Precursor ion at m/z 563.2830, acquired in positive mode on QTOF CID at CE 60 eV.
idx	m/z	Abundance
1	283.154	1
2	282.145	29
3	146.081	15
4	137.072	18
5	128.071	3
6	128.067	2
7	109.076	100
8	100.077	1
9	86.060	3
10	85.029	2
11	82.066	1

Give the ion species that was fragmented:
[2M+H]+
What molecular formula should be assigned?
C13H19N3O4
Main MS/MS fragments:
282.145 C13H20N3O4+, 146.081 C6H12NO3+, 137.072 C7H9N2O+, 128.071 C6H10NO2+, 109.076 C6H9N2+
Substructure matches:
carboxylic acid, amide, morpholine, pyrazole
Resolved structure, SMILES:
Cc1n[nH]c(C)c1CC(=O)N1CCOC(CC(=O)O)C1
